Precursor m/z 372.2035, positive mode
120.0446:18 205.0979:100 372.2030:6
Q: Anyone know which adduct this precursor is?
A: [M+H]+
Q: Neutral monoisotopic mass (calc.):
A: 371.1957
Q: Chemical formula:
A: C19H25N5O3
Q: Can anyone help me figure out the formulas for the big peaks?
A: 205.0979 C11H13N2O2+, 120.0446 C7H6NO+
Q: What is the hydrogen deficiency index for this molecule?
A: 10
Q: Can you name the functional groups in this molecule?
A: amide; urea; benzene ring; piperidine
Q: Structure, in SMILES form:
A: Cc1noc(C2CCN(C(=O)c3ccc(NC(=O)NC(C)C)cc3)CC2)n1
Q: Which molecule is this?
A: 1-{4-[4-(3-methyl-1,2,4-oxadiazol-5-yl)piperidine-1-carbonyl]phenyl}-3-(propan-2-yl)urea
Q: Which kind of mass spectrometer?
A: Bruker timsTOF Pro 2
Q: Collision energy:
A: 20 eV
Q: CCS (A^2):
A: 204.7
